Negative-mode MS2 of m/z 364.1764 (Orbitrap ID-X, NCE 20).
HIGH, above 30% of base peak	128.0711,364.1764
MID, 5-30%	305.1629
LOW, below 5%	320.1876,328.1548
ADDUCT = [M-H]-
FORMULA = C19H27NO6
FRAGMENTS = 328.1548 C19H22NO4-, 305.1629 C17H23NO4-, 128.0711 C6H10NO2-
GROUPS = carboxylic acid, amide, methoxy, benzene ring, piperidine
SMILES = CCC(C(=O)N1CCCCC1C(=O)O)c1cc(OC)c(OC)c(OC)c1
